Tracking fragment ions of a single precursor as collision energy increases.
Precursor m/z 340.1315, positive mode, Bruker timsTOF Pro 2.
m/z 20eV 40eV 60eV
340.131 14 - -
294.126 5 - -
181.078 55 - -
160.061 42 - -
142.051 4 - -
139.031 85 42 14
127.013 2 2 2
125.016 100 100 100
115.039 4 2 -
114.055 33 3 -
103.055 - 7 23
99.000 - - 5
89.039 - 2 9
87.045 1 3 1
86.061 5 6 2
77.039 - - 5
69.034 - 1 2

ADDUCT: [M+H]+
FORMULA: C17H22ClNO4
SMILES: CCC(C)C(NC(=O)C1CCC(C(=O)O)O1)c1ccc(Cl)cc1
